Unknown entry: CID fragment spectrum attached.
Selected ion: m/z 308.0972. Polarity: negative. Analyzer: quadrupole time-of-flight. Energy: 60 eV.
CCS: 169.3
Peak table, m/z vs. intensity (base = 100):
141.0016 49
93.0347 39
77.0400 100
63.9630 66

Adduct [M-H]- -> M = 308.0972 + 1.0073 = 309.1045 Da
Of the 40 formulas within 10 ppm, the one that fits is C15H19NO4S (+3.2 ppm, RDBE 7).
Interpreting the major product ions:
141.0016 C6H5O2S-, loss of C9H13NO2
93.0347 C6H5O-, loss of C9H13NO3S
77.0400 C6H5-, loss of C9H13NO4S
63.9630 O2S-, loss of C15H18NO2
These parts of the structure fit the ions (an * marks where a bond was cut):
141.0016 *S(=O)(=O)c1ccccc1
77.0400 *c1ccccc1
Compound: O=C(O)C1CC2CCCCC2N1S(=O)(=O)c1ccccc1; Formula: C15H19NO4S
Can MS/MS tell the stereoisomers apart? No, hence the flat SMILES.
